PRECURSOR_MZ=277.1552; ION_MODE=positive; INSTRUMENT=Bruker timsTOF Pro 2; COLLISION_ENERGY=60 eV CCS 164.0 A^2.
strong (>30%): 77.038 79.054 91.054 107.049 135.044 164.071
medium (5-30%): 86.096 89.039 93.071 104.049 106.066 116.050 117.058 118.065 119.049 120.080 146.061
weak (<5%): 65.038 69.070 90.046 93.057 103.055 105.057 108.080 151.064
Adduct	[M+H]+
Formula	C15H20N2O3
Diagnostic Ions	77.038 = phenyl
Smiles	O(C)c1cccc(C2(NC(=O)CCNC(C)=O)CC2)c1
